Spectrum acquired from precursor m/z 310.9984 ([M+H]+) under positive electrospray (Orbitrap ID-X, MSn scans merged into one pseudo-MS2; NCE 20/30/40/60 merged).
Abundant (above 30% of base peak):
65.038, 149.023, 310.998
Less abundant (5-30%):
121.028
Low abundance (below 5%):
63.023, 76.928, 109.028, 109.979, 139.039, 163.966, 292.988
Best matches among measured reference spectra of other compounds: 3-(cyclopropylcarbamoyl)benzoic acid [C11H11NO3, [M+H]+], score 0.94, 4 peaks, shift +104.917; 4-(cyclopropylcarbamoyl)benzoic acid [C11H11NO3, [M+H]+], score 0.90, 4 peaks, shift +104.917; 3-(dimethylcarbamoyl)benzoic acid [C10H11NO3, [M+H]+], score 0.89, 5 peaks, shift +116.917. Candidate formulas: C13H8Cl2N2O3 (-0.2 ppm), C7H13F2O5PS2 (+0.4 ppm), C12H7F5S2 (+0.6 ppm), C10H4FN4O5P (+2.5 ppm); 41 CHNOPSFCl formulas within 5 ppm. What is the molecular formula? C13H8Cl2N2O3. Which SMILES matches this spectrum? O=C(Nc1ncc(Cl)cc1Cl)c1ccc2c(c1)OCO2.
